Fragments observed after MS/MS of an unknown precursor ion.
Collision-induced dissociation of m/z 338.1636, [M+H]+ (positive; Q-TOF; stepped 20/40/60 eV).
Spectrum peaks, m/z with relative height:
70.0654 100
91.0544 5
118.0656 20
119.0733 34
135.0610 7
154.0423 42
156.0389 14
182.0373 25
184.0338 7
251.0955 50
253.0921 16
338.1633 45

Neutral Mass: 337.1557
Precursor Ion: C17H25ClN3O2+
Fragments: 251.0955 C13H16ClN2O+; 182.0373 C9H9ClNO+; 154.0423 C8H9ClN+; 119.0733 C8H9N+; 70.0654 C4H8N+
Neutral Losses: C4H9NO (morpholine) to 251.0955
Diagnostic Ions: 91.0544 = benzyl/tropylium, 70.0654 = pyrrolinium (proline/pyrrolidine immonium)
Formula: C17H24ClN3O2
Rdbe: 7
Groups: amide, secondary amine, tertiary amine, benzene ring, morpholine, pyrrolidine, aryl chloride
Name: N-[2-(3-chlorophenyl)-2-(morpholin-4-yl)ethyl]pyrrolidine-2-carboxamide
Smiles: O=C(NCC(c1cccc(Cl)c1)N1CCOCC1)C1CCCN1
